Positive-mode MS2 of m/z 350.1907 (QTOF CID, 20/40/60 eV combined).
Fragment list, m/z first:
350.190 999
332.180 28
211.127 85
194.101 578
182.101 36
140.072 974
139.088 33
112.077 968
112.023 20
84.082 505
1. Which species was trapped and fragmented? [M+H]+
2. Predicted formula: C18H27N3O2S
3. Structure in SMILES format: O=C(CN1CCCCC1=O)NCCc1nc(C2CCCCC2)cs1
